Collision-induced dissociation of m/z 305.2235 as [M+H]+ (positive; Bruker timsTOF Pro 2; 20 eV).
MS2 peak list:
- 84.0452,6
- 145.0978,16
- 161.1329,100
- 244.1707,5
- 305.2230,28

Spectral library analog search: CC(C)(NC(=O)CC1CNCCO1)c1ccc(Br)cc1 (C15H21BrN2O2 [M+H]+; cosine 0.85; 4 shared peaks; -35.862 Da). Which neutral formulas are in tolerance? C17H33ClO2 (-2.2 ppm), C18H28N2O2 (+3.8 ppm), C11H25FN8O (+8.8 ppm), C23H28 (-9.5 ppm); 10 CHNOPSFCl formulas within 10 ppm. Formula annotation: C18H28N2O2. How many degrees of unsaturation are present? 6. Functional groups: amide; secondary amine; benzene ring; morpholine. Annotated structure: CC(NC(=O)CC1CNCCO1)c1ccc(C(C)(C)C)cc1.
